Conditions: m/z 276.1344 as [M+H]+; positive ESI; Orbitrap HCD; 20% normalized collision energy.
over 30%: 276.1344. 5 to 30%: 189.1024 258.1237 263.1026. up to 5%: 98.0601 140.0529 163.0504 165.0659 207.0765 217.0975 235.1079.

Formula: C14H17N3O3. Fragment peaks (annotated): 258.1237 C14H16N3O2+, 189.1024 C11H13N2O+, 163.0504 C8H7N2O2+, 98.0601 C5H8NO+. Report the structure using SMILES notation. CNC(=O)c1ccc(C(=O)N2CCOCC23CC3)cn1.
